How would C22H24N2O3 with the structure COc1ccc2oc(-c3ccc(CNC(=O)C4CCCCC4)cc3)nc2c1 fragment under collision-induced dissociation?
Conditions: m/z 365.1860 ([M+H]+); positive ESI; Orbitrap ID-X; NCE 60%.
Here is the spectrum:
ion 55.0542: 2
ion 83.0854: 3
ion 195.0678: 9
ion 223.0628: 26
ion 238.0861: 100
ion 239.0934: 3
